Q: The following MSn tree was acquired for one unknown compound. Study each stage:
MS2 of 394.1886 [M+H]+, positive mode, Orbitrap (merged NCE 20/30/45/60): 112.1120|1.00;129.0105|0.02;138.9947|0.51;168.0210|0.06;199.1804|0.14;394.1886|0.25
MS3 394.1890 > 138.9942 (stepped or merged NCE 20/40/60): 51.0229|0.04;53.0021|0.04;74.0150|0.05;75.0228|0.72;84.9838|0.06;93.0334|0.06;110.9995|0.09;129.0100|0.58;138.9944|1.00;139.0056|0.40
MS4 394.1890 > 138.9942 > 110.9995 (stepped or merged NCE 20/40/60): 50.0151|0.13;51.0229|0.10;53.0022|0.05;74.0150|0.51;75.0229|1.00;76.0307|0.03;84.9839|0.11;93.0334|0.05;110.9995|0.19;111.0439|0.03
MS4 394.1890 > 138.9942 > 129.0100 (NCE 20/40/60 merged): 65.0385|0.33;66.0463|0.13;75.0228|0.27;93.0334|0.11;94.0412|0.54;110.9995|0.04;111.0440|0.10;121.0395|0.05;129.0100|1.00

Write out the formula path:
C20H29ClN3O3+ -(C13H25N3O2)-> C7H4ClO+ -(CO)-> C6H4Cl+
What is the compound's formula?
C20H28ClN3O3
Structure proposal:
O=C(NCC(=O)N1CCC(CCN2CCOCC2)CC1)c1cccc(Cl)c1
